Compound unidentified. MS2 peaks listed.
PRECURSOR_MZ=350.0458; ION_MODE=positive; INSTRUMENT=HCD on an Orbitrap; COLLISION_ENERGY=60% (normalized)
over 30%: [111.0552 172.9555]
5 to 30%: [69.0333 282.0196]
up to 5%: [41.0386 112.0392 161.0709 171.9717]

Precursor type [M+H]+; M(neutral) = 350.0458 - 1.0073 = 349.0385 Da.
57 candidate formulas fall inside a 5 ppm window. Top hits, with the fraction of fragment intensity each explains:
C16H13Cl2N3O2 +0.1 ppm, 100%
C15H13ClN3O3P +0.6 ppm, 100%
C10H10F2N5O5P -0.7 ppm, 100%
C11H10ClF2N5O4 -1.2 ppm, 100%
Result: C16H13Cl2N3O2 (+0.1 ppm, RDBE 11). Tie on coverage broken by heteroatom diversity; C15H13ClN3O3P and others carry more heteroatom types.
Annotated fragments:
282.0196 C12H10Cl2N3O+, loss of C4H4O
172.9555 C7H3Cl2O+, loss of C9H11N3O
69.0333 C4H5O+, loss of C12H9Cl2N3O
Molecule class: Benzoic acids and derivatives
What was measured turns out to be O=C(Nc1ccnc(NC(=O)C2CC2)c1)c1c(Cl)cccc1Cl, i.e. C16H13Cl2N3O2.
